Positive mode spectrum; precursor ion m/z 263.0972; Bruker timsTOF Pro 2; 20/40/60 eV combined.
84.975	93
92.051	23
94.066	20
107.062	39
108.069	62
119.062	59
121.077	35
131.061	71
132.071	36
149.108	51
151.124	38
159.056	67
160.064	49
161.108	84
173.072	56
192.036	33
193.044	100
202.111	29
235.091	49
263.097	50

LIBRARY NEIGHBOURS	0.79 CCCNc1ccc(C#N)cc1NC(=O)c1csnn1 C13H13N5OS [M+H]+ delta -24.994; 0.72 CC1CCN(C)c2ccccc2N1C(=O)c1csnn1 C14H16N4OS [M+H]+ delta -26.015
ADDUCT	[M+H]+
CANDIDATE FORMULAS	C9H15FN4O2S (-0.2 ppm), C9H12F6N2 (-2.1 ppm), C12H14N4OS (+4.2 ppm), C14H12F2N2O (-7.0 ppm), C11H18O5S (+9.3 ppm); 24 CHNOPSFCl formulas within 10 ppm
FORMULA	C12H14N4OS
SMILES	c1(NC(=O)c2csnn2)ccccc1NCCC
NAME	N-[2-(propylamino)phenyl]-1,2,3-thiadiazole-4-carboxamide
